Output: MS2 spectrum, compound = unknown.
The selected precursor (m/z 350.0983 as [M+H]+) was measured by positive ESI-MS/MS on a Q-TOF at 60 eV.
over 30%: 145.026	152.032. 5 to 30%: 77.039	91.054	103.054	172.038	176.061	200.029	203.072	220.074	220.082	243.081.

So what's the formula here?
C18H14F3NO3
2D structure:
COCc1c(C(=O)Nc2ccc(C(F)(F)F)cc2)oc2ccccc12
